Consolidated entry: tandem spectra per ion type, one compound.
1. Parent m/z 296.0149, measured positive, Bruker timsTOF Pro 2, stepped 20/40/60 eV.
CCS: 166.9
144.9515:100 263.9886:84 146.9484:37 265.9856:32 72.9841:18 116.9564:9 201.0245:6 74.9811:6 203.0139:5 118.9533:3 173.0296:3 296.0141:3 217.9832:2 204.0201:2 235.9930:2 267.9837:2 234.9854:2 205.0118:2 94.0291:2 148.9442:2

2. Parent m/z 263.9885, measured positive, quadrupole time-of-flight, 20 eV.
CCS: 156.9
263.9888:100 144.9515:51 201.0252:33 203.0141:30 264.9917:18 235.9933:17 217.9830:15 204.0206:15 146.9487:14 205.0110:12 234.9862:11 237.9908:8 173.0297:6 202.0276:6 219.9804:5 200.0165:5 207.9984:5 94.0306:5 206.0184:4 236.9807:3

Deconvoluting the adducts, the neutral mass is 295.0076 from 296.0149 as [M+H]+, 295.0074 from 263.9885 as [M+H-CH3OH]+.
Deduce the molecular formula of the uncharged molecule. C13H10ClNO3S
Which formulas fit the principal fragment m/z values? from the [M+H-CH3OH]+ precursor, 235.9933 C11H7ClNOS+, 234.9862 C11H6ClNOS+, 217.9830 C11H5ClNS+, 201.0252 C11H7NOS+, 144.9515 C5H2ClOS+
Structure, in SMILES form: COC(=O)c1cccc(NC(=O)c2ccc(Cl)s2)c1
Which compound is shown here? methyl 3-(5-chlorothiophene-2-amido)benzoate
